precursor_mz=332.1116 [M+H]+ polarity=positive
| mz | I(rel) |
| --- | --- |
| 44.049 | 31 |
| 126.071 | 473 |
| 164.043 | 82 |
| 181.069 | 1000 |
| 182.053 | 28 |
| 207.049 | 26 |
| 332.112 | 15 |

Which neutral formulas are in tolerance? C12H18ClN5O4 (-1.2 ppm), C12H24Cl2FN3S (-2.7 ppm), C13H19ClFN5S (+2.9 ppm), C13H13F4N5O (-3.9 ppm), C13H18F5NOS (+4.2 ppm); 31 CHNOPSFCl formulas within 5 ppm
Elemental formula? C13H13F4N5O
Which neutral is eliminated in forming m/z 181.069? C8H6FNO
Deduced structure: C(=O)(Nc1cccc(C)c1F)NC(C)c1nc(C(F)(F)F)n[nH]1
Which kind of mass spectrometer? Orbitrap ID-X
Collision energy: NCE 15
